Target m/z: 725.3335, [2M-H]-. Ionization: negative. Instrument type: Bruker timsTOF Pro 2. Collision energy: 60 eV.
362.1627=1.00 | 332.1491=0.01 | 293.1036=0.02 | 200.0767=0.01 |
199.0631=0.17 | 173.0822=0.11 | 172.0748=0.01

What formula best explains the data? C20H21N5O2
Please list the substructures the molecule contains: amide; aniline nitrogen; benzene ring; morpholine
Any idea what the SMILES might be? C1COCCN1c1ccccc1C(=O)Nc1cccc(-c2n[nH]c(C)n2)c1
